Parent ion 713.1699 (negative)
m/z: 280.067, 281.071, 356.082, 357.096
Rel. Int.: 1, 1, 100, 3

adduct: [2M-H]-
formula: C15H19NO7S
fragments: 356.082 C15H18NO7S-
instrument: Bruker timsTOF Pro 2
collision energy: 20 eV
ccs: 241.7
